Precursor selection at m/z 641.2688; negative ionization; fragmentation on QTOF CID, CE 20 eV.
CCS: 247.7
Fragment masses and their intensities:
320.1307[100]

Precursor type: [2M-H]-. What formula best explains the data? C17H20FNO4.
